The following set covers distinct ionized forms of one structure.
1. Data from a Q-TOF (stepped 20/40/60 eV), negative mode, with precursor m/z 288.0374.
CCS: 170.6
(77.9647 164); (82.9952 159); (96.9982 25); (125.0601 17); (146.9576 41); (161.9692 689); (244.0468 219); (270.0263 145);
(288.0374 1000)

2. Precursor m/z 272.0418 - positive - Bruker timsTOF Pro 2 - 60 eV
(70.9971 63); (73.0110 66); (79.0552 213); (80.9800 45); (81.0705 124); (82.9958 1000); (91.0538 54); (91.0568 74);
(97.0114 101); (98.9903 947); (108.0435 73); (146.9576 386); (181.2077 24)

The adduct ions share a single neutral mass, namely 289.0447 from 288.0374 as [M-H]-, 289.0451 from 272.0418 as [M+H-H2O]+.
Formula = C11H15NO4S2
Fragments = from the [M+H-H2O]+ precursor, 146.9576 C4H3O2S2+, 108.0435 C6H6NO+, 82.9958 C4H3S+, 81.0705 C6H9+, 79.0552 C6H7+
Smiles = O=C(O)CC1CCC(NS(=O)(=O)c2cccs2)C1
Name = rac-2-[(1R,3S)-3-(thiophene-2-sulfonamido)cyclopentyl]acetic acid
